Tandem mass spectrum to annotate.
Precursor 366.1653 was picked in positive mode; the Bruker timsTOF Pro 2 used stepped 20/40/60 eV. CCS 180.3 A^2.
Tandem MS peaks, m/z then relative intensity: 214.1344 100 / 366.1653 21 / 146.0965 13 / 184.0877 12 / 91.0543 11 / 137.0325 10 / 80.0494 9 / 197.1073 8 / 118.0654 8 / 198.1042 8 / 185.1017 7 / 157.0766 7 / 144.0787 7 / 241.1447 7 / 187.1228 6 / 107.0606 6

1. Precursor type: [M+H]+
2. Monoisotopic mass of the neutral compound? 365.1576
3. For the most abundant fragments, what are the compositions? 214.1344 C13H16N3+, 198.1042 C12H12N3+, 197.1073 C13H13N2+, 187.1228 C12H15N2+, 184.0877 C11H10N3+, 157.0766 C10H9N2+, 91.0543 C7H7+, 80.0494 C5H6N+
4. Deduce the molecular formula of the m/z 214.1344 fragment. C13H16N3+
5. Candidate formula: C16H18F3N7
6. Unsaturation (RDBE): 10
7. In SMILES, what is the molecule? CCc1c(NCc2nnnn2CC(F)(F)F)cnn1-c1ccccc1C
8. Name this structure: 5-ethyl-1-(2-methylphenyl)-N-{[1-(2,2,2-trifluoroethyl)-1H-1,2,3,4-tetrazol-5-yl]methyl}-1H-pyrazol-4-amine
